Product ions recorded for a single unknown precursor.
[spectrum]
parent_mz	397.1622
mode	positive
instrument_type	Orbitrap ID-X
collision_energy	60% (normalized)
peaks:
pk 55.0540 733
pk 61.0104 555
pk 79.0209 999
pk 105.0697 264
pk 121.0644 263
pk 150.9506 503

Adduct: [M+Na]+
Formula: C21H26O6
Groups: phenol, alcohol, methoxy, benzene ring
Smiles: C=CCc1cc(OC)c(OC(C)C(O)c2ccc(O)c(OC)c2)c(OC)c1
Name: Myrislignan
Main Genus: Myristica
